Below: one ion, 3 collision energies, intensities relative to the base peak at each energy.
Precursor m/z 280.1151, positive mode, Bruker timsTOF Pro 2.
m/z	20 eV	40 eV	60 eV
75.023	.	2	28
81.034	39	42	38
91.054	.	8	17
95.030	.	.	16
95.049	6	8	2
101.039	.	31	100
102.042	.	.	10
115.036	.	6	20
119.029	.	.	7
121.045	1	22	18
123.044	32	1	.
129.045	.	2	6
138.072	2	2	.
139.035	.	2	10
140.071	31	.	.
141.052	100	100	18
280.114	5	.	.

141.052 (C8H7F2+) is most intense at low collision energy but is overtaken by 101.039 (C8H5+) at high collision energy.
Q: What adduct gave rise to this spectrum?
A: [M+H]+
Q: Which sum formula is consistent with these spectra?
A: C15H15F2NO2
Q: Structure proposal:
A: CC(NC(=O)CCc1ccco1)c1ccc(F)c(F)c1
